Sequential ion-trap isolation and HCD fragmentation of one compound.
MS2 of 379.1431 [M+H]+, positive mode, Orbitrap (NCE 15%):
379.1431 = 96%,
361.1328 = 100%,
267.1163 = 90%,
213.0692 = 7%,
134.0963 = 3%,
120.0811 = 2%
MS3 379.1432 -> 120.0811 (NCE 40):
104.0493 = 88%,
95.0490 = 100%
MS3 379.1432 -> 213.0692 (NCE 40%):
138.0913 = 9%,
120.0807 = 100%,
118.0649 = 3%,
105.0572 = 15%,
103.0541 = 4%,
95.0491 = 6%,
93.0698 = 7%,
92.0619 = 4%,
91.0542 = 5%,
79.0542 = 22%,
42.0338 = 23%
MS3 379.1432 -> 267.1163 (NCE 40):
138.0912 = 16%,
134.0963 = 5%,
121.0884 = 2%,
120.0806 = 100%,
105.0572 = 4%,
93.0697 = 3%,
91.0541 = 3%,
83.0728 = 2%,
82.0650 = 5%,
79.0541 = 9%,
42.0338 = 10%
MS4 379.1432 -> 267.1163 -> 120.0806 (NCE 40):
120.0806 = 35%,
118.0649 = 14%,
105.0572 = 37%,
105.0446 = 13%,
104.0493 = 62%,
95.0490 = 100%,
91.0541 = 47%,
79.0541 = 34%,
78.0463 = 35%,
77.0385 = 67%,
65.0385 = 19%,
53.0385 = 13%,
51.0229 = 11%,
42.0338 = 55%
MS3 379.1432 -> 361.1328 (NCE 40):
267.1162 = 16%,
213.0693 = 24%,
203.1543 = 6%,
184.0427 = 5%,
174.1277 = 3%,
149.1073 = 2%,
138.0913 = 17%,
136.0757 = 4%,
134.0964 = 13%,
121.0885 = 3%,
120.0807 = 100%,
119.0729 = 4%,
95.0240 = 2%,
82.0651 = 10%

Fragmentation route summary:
C17H23N4O4S+ -(C9H13N3O4S)-> C8H10N+
C17H23N4O4S+ -(C8H10N2O2)-> C9H13N2O2S+
C17H23N4O4S+ -(C4H4N2O2)-> C13H19N2O2S+ -(C5H9NO2S)-> C8H10N+
C17H23N4O4S+ -(H2O)-> C17H21N4O3S+
- Proposed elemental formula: C17H22N4O4S
- Structure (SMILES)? CN(C)c1cccc(S(=O)(=O)N2CCCC(n3cc(C(=O)O)cn3)C2)c1
